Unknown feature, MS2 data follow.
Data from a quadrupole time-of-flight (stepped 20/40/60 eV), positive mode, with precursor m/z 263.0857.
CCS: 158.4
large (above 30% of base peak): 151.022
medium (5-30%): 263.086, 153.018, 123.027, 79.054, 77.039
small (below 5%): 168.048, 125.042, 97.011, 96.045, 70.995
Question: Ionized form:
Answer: [M+H]+
Question: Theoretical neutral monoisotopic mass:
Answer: 262.0776
Question: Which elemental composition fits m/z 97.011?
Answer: C5H5S+
Question: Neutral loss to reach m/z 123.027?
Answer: C6H8N2O2
Question: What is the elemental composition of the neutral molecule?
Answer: C13H14N2O2S
Question: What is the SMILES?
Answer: c1c(-c2nc(C3CCOC3)no2)sc2c1CCC2
